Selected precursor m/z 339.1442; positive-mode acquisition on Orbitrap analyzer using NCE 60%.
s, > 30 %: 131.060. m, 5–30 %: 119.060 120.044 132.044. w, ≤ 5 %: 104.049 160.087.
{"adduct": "[M+H]+", "formula": "C18H18N4O3", "smiles": "COC(=O)c1ccccc1NC(=O)CNCn1cnc2ccccc21", "name": "methyl 2-({[(1H-benzimidazol-1-ylmethyl)amino]acetyl}amino)benzoate"}
